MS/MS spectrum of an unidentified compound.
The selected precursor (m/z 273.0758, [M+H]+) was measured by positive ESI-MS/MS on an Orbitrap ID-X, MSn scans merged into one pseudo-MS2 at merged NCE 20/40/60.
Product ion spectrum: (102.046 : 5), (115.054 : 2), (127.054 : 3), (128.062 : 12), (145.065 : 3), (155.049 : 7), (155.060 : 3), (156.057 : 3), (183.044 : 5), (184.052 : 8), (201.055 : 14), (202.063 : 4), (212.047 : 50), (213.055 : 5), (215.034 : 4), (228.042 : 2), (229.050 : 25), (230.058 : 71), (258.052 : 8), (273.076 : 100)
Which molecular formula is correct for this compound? C15H12O5. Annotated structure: COc1cc(O)c2c(=O)c3c(C)cc(O)cc3oc2c1. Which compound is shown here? Griseoxanthone C.
